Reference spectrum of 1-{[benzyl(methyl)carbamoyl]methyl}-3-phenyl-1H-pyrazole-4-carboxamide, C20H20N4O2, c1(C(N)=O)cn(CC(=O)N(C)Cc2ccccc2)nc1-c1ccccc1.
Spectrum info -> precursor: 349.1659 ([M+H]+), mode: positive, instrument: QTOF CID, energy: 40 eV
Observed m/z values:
91.0547   100 "C7H7+" | 169.0771   4 "C11H9N2+" | 171.0561   6 "C10H7N2O+" | 183.0562   3 "C11H7N2O+" | 242.0934   8 "C13H12N3O2+" | 247.1237   5
CCS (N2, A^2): 187.8
